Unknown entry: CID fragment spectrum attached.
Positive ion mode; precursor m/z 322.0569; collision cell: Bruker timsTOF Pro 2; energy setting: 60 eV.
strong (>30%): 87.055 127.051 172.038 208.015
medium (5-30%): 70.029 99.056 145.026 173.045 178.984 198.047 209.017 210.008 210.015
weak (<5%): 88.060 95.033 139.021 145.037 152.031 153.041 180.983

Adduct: [M+H]+
Neutral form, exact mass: 321.0492
Elemental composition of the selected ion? C12H12ClF3N3O2+
Major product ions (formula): 172.038 C8H5F3N+; 145.026 C7H4F3+; 127.051 C5H7N2O2+; 99.056 C4H7N2O+; 87.055 C3H7N2O+
Suggest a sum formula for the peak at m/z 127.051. C5H7N2O2+
Which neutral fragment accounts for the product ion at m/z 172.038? C4H7ClN2O2
What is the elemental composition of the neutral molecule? C12H11ClF3N3O2
What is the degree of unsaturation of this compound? 7
Substructures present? amide, aniline nitrogen, urea, benzene ring, trifluoromethyl, aryl chloride
Structure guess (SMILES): O=C(CNc1ccc(Cl)c(C(F)(F)F)c1)N1CCNC1=O
